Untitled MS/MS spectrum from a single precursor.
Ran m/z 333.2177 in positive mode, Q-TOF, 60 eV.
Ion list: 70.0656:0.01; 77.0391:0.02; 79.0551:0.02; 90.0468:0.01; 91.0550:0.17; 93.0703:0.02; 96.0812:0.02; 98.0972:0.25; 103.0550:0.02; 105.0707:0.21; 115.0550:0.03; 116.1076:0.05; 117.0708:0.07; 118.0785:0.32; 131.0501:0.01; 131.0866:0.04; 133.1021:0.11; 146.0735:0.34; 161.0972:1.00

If [M+H]+ is correct, the neutral compound is 333.2177 - 1.0073 = 332.2104 Da.
Accurate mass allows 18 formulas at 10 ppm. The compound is C19H28N2O3 (+1.3 ppm, 7 rings plus double bonds).
The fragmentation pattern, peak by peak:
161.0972 C11H13O+, loss of C8H16N2O2
146.0735 C10H10O+, loss of C9H19N2O2
133.1021 C10H13+, loss of C9H16N2O3
131.0866 C10H11+, loss of C9H18N2O3
118.0785 C9H10+, loss of C10H19N2O3
117.0708 C9H9+, loss of C10H20N2O3
116.1076 C6H14NO+, loss of C13H15NO2
115.0550 C9H7+, loss of C10H22N2O3
98.0972 C6H12N+, loss of C13H17NO3
Result: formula C19H28N2O3, SMILES CC1C(O)CCCN1C(=O)CNC(=O)c1ccc(C(C)(C)C)cc1
